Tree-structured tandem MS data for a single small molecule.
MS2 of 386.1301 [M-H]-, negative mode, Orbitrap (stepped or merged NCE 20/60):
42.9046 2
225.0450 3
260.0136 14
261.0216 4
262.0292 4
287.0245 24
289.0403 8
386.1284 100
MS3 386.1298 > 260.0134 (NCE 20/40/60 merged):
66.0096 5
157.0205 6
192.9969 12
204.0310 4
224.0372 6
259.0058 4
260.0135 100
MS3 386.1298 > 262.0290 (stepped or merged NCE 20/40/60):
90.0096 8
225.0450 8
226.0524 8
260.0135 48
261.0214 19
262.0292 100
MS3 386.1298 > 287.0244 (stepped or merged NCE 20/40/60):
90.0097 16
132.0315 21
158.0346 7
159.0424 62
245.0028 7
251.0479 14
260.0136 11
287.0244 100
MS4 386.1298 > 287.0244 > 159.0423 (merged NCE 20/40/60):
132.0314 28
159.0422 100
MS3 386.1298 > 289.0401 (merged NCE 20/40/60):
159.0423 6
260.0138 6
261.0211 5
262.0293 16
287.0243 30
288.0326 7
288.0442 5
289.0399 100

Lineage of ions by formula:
C18H18ClFN7- -(C6H13N)-> C12H5ClFN6- -(C6H2ClF)-> C6H3N6-
C18H18ClFN7- -(C6H11N)-> C12H7ClFN6-
- Best-fit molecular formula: C18H19ClFN7
- Based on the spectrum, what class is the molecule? Benzene and substituted derivatives / Aniline and substituted anilines
- Inferred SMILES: CN1CCC(Nc2ncc3ncnc(Nc4ccc(F)c(Cl)c4)c3n2)CC1
- Name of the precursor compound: Falnidamol
